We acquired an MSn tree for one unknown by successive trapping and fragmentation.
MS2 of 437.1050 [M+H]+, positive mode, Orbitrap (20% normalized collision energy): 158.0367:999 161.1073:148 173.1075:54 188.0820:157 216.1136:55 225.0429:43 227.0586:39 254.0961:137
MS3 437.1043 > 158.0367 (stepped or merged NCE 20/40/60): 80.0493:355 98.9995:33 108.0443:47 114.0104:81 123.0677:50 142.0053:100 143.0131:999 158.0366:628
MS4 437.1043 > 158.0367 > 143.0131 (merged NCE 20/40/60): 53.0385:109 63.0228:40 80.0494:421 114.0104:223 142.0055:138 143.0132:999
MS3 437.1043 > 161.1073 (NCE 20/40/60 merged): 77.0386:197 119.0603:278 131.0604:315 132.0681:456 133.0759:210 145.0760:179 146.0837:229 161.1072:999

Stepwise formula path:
C19H22ClN4O4S+ -(C12H13N3O3S)-> C7H9ClNO+ -(CH3)-> C6H6ClNO+
C19H22ClN4O4S+ -(C9H9ClN2O4S)-> C10H13N2+
1. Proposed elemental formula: C19H21ClN4O4S
2. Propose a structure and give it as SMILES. COc1ccc(Cl)cc1NC(=O)NCCN1c2ccccc2N(C2CC2)S1(=O)=O
